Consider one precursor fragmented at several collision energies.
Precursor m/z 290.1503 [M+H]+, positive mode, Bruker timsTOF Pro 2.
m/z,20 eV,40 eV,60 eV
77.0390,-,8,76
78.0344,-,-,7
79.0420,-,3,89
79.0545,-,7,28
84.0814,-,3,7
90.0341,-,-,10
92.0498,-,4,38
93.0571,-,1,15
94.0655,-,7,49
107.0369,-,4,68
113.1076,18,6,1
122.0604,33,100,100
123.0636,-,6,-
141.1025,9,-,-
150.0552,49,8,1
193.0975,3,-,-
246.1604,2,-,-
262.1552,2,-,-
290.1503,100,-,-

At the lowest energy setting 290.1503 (C15H20N3O3+) is the base peak; at the highest, 122.0604 (C7H8NO+) is.
Fragmentation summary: 150.0552 C8H8NO2+, 122.0604 C7H8NO+, 113.1076 C6H13N2+, 107.0369 C6H5NO+, 94.0655 C6H8N+, 93.0571 C6H7N+, 92.0498 C6H6N+, 79.0420 C5H5N+
What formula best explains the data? C15H19N3O3
Identify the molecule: 1-cyclopropyl-4-[2-(6-methoxypyridin-2-yl)acetyl]piperazin-2-one
Annotation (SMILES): COc1cccc(CC(=O)N2CCN(C3CC3)C(=O)C2)n1
